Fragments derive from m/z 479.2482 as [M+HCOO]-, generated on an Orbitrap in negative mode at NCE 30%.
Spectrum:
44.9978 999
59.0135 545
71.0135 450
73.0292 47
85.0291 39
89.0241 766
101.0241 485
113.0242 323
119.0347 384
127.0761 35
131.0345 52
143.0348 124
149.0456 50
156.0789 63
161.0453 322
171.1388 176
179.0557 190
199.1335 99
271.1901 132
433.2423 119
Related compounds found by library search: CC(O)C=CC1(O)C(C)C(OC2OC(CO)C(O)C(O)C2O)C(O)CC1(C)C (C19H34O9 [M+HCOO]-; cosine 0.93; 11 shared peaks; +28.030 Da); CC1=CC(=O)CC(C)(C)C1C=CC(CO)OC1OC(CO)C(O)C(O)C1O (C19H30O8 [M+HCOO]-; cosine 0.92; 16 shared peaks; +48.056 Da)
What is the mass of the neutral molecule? 434.2516
Neutral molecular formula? C21H38O9
Resolved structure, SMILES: C1(C)(C)C(=O)C(O)(CCC(C)C)C(O)C(C)(C)C1OC1OC(CO)C(O)C(O)C1O
